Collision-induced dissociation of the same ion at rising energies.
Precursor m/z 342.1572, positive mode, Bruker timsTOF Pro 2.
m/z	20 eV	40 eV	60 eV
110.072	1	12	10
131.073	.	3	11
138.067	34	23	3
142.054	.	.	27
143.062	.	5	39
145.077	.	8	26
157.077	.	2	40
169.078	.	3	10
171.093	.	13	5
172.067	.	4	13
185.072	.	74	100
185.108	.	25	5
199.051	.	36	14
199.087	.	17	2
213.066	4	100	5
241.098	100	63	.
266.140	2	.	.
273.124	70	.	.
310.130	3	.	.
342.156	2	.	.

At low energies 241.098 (C14H13N2O2+) dominates the spectrum; 185.072 (C11H9N2O+) does so at high energies.
Question: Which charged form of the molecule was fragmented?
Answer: [M+H]+
Question: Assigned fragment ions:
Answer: 273.124 C15H17N2O3+; 241.098 C14H13N2O2+; 213.066 C12H9N2O2+; 199.087 C12H11N2O+; 199.051 C11H7N2O2+; 185.108 C12H13N2+; 185.072 C11H9N2O+; 171.093 C11H11N2+
Question: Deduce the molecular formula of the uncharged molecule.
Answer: C17H19N5O3
Question: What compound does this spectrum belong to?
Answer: methyl 1-methyl-3-[4-(1H-1,2,4-triazol-1-yl)butanamido]-1H-indole-2-carboxylate
Question: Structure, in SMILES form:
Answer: COC(=O)c1c(NC(=O)CCCn2cncn2)c2ccccc2n1C
